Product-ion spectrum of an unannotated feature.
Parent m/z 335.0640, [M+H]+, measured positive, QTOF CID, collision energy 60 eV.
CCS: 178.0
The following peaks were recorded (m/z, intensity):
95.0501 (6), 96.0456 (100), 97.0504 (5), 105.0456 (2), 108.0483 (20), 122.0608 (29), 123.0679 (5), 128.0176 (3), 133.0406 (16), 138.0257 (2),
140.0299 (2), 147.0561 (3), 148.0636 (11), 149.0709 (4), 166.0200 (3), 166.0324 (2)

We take [M+H]+, so the intact neutral weighs 335.0640 - 1.0073 = 334.0567 Da.
Taking C14H14N4O2S2 from the 112 candidates at 10 ppm (+2.7 ppm error, RDBE 10).
Given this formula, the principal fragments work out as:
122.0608 C7H8NO+, loss of C7H7N3OS2
96.0456 C5H6NO+, loss of C9H9N3OS2
95.0501 C6H7O+, loss of C8H8N4OS2
Cleaved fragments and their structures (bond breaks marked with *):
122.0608 *Nc1ccc(OC)cc1
96.0456 *Cc1ncc(C)o1
95.0501 *Oc1ccc(*)cc1
Our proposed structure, COc1ccc(Nc2nnc(SCc3ncc(C)o3)s2)cc1, matches the formula C14H14N4O2S2.
